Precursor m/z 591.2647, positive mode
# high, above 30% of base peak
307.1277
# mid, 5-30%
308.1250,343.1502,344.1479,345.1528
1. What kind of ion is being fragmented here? [2M+Na]+
2. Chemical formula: C14H16N6O
3. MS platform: Bruker timsTOF Pro 2
4. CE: stepped 20/40 eV
5. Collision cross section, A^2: 220.4
